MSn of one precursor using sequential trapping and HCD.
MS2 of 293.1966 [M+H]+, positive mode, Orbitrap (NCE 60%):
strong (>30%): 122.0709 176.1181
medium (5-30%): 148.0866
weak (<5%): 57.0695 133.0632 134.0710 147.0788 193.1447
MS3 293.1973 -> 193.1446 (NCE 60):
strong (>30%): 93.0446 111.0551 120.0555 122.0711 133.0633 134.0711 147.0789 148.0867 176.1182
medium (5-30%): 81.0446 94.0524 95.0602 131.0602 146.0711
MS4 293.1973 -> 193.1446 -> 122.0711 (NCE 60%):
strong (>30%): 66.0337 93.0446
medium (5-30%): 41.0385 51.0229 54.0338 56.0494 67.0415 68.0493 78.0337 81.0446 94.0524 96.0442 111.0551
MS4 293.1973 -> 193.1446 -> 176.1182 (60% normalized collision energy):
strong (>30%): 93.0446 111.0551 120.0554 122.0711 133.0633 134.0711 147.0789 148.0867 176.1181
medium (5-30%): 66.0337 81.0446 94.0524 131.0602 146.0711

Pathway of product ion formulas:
C15H25N4O2+ -(C5H8O2)-> C10H17N4+ -(C4H9N)-> C6H8N3+
C15H25N4O2+ -(C5H8O2)-> C10H17N4+ -(H3N)-> C10H14N3+
Neutral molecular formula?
C15H24N4O2
Structure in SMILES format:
CC(C)(C)OC(=O)NC1CCCN(c2ncccc2N)C1
Proper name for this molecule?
tert-butyl (1-(3-aminopyridin-2-yl)piperidin-3-yl)carbamate
